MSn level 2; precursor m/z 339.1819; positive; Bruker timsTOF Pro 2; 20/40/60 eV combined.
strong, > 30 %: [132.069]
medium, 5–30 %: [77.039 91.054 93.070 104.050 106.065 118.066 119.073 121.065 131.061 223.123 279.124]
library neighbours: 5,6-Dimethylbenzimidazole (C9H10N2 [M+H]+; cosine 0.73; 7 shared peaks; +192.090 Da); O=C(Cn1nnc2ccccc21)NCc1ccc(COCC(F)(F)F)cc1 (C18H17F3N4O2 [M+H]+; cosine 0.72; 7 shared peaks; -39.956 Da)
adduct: [M+H]+
neutral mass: 338.1743
formula: C19H22N4O2
diagnostic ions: 91.054 = benzyl/tropylium; 77.039 = phenyl
smiles: O=C(Cn1nnc2ccccc21)NCc1ccc(COC(C)C)cc1
